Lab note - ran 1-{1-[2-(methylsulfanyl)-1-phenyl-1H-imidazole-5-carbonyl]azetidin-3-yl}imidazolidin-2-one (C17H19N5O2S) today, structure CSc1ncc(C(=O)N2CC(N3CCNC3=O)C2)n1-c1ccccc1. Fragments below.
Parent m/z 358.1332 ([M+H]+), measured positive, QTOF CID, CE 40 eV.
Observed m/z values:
99.055 4 C4H7N2O+
104.050 3
125.072 5 C6H9N2O+
130.065 3
141.012 3 C5H5N2OS+
144.045 4
150.037 4
168.077 6 C7H10N3O2+
173.072 3 C10H9N2O+
175.032 7 C9H7N2S+
189.048 4 C10H9N2S+
191.064 8 C10H11N2S+
202.020 10
203.027 7 C10H7N2OS+
217.043 28 C11H9N2OS+
230.039 4 C11H8N3OS+
231.045 9
246.070 100 C12H12N3OS+
248.067 6
272.085 3 C14H14N3OS+
Collision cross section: 182.1
